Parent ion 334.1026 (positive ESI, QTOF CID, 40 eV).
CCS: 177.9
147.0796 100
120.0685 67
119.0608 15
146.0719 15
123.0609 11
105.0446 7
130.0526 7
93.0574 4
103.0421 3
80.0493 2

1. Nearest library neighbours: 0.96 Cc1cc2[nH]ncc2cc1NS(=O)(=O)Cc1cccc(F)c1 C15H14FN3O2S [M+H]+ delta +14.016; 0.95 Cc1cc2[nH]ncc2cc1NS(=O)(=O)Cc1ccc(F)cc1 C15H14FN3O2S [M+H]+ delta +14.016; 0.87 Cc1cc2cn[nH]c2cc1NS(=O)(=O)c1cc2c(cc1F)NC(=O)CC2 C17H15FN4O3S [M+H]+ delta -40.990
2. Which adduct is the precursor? [M+H]+
3. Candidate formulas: C11H19F3NO5P (+0.1 ppm), C10H16ClN7O4 (+0.3 ppm), C16H16FN3O2S (+1.8 ppm), C14H21FNO3PS (-3.2 ppm); 73 CHNOPSFCl formulas within 10 ppm
4. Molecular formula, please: C16H16FN3O2S
5. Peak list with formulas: 130.0526 C8H6N2+, 123.0609 C8H8F+, 119.0608 C7H7N2+
6. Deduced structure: Cc1ccc(CS(=O)(=O)Nc2cc3cn[nH]c3cc2C)cc1F
